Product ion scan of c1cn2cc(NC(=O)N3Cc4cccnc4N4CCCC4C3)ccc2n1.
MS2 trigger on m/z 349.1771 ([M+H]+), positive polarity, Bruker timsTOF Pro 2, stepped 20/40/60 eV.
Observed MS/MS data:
119.025 | 6 / 160.052 | 100 C8H6N3O+ / 173.108 | 5 C11H13N2+ / 190.135 | 19 C11H16N3+
CCS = 185.9
